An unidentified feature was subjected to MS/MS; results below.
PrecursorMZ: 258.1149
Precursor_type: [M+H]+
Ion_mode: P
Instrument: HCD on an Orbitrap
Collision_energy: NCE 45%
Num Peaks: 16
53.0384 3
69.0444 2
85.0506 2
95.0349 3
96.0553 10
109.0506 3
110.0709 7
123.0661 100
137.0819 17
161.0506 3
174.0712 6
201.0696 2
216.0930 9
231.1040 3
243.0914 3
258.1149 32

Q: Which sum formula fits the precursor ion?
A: C13H13FN5+
Q: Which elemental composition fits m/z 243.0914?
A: C12H10FN5+
Q: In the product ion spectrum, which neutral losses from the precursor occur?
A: CH3 (a methyl radical) to 243.0914
Q: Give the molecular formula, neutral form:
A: C13H12FN5
Q: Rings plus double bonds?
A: 10
Q: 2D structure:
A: CCc1cc(Nc2ccc(F)cc2)n2ncnc2n1
